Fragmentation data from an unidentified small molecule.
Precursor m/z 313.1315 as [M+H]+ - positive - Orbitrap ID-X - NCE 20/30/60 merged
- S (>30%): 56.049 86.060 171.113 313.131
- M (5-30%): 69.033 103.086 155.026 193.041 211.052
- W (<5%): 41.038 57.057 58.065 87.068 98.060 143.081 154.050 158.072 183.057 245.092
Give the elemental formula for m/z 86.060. C4H8NO+
Going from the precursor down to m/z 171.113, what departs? C7H7ClO
Formula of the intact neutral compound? C15H21ClN2O3
Q: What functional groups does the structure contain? amide; benzene ring; morpholine; aryl chloride
Inferred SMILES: C(CCC(=O)NN1CCOCC1)Oc1ccc(Cl)cc1C
Compound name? 4-(4-Chloro-2-methylphenoxy)-N-(4-morpholinyl)butanamide
